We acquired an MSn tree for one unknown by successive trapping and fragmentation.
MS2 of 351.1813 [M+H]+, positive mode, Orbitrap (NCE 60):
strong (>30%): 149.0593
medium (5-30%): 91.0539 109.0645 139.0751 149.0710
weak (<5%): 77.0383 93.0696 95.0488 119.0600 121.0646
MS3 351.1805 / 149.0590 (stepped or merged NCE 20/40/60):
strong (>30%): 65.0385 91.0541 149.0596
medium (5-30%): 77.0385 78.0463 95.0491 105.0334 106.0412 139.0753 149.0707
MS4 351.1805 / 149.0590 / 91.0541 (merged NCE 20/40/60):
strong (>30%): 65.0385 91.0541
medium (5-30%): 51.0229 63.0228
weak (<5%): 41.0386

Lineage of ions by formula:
C20H23N4O2+, minus C11H14N4 gives C9H9O2+, minus C2H2O2 gives C7H7+
Question: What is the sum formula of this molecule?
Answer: C20H22N4O2
Question: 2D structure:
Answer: COc1cc(C(=O)N2CCC(c3nc4cccnc4n3C)C2)ccc1C
Question: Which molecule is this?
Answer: 1-(3-METHOXY-4-METHYLBENZOYL)-3-{3-METHYL-3H-IMIDAZO[4,5-B]PYRIDIN-2-YL}PYRROLIDINE
